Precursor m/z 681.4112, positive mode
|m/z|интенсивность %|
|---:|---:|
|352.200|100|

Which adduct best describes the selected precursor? [2M+Na]+
Deduce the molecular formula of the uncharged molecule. C19H27N3O2
Key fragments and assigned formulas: 352.200 C19H27N3NaO2+
Instrument: Bruker timsTOF Pro 2
Energy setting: stepped 20/40/60 eV
Collision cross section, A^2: 251.8
